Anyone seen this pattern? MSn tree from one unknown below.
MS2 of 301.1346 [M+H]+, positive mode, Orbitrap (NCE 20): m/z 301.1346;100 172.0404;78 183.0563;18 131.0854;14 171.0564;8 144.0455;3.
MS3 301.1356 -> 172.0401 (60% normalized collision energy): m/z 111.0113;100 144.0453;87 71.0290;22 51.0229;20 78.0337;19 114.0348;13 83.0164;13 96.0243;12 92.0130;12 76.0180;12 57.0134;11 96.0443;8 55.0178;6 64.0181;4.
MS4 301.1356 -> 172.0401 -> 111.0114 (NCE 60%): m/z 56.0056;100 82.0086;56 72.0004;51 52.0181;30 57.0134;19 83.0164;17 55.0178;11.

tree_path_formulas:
C17H18FN2O2+ -(C7H12FN)-> C10H6NO2+
Formula: C17H17FN2O2
Smiles: c1ccccc1C1CCN(C(=O)c2ncc(OC)cc2F)C1
